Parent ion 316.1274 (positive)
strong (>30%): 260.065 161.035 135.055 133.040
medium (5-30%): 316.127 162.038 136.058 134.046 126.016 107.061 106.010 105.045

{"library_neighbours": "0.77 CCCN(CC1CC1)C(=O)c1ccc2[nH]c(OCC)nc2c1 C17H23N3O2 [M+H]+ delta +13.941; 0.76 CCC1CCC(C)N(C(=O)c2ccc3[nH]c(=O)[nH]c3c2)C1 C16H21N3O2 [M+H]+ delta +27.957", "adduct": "[M+H]+", "neutral_mass": "315.1195", "formula": "C14H16F3N3O2", "precursor_ion": "C14H17F3N3O2+", "fragments": "260.065 C10H9F3N3O2+, 161.035 C8H5N2O2+, 135.055 C7H7N2O+, 133.040 C7H5N2O+, 106.010 C3H2F2NO+", "neutral_losses": "C4H8 (butene) to 260.065", "smiles": "CCCCN(CC(F)(F)F)C(=O)c1ccc2[nH]c(=O)[nH]c2c1", "instrument": "Bruker timsTOF Pro 2", "collision_energy": "40 eV", "ccs": "246.3"}
